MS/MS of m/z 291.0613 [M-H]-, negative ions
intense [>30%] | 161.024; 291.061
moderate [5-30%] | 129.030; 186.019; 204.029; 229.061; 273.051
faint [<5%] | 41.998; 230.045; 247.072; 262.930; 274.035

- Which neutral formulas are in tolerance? C15H17O2PS (-0.4 ppm), C12H7F3N6 (+0.5 ppm), C10H16ClF3O4 (-1.2 ppm), C13H12N2O6 (-3.3 ppm), C13H18ClFO2S (-4.9 ppm); 26 CHNOPSFCl formulas within 5 ppm
- Which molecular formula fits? C13H12N2O6
- Which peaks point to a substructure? 41.998 = cyanate
- Key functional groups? carboxylic acid, amide, phenol, primary amine, benzene ring
- Structure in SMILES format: NC(CNC(=O)c1cc2ccc(O)cc2oc1=O)C(=O)O
- Identity: HADA
- MS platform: Orbitrap ID-X
- CE: 20% (normalized)
